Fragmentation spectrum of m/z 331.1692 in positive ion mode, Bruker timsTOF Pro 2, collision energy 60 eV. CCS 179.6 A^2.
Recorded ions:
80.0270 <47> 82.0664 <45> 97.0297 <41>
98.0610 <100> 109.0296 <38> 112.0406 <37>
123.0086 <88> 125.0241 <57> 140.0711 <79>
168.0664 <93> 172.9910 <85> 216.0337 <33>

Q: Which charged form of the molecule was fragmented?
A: [M+H]+
Q: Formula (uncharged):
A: C15H26N2O4S
Q: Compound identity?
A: 4-(dimethylsulfamoyl)-N-ethyl-5-methyl-N-(3-methylbutan-2-yl)furan-2-carboxamide
Q: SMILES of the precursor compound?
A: CN(C)S(=O)(=O)c1cc(C(=O)N(CC)C(C)C(C)C)oc1C
